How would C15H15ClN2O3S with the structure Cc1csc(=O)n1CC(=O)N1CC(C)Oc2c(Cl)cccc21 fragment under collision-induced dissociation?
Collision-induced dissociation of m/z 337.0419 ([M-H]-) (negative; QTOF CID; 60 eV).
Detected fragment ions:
+, 0-5%: [96.998; 142.008 [C6H5ClNO-]; 144.046 [C9H6NO-]; 182.045]
++, 5-30%: [94.030 [C5H4NO-]; 124.992; 145.054; 182.038 [C9H9ClNO-]]
+++, 30-100%: [98.007 [C4H4NS-]; 126.002 [C5H4NOS-]; 131.037; 140.999]
CCS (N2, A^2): 177.0
